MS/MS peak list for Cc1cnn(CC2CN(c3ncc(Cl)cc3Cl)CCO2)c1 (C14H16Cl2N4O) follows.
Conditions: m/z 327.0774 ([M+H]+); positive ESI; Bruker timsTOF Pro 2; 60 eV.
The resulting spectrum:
m/z           norm. int.    annotation
83.061        24            C4H7N2+
95.061        63            C5H7N2+
109.980       25            C5HClN+
111.996       17            C5H3ClN+
117.046       7
118.053       9             C7H6N2+
121.077       24
126.011       8
128.015       9
139.087       100           C7H11N2O+
145.957       96            C5H2Cl2N+
153.023       42
162.984       26            C5H5Cl2N2+
165.022       12
174.983       24            C6H5Cl2N2+
186.983       27            C7H5Cl2N2+
188.999       75            C7H7Cl2N2+
200.999       12            C8H7Cl2N2+
CCS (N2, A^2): 169.1
